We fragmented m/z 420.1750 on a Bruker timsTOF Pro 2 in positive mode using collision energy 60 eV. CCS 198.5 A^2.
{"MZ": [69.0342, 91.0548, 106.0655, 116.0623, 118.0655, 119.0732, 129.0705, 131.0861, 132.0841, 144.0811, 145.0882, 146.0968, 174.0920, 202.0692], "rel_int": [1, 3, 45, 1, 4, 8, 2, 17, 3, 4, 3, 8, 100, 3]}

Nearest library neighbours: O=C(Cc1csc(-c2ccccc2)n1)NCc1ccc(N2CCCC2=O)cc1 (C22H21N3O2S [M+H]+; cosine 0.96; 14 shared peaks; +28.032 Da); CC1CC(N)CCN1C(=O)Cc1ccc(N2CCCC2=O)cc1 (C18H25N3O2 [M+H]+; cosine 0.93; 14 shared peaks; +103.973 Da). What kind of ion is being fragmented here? [M+H]+. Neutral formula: C24H25N3O2S. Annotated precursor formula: C24H26N3O2S+. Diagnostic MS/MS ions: 91.0548 = benzyl/tropylium. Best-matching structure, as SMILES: C1CCN(c2ccc(CNC(=O)Cc3csc(-c4ccc(C)cc4C)n3)cc2)C1=O.
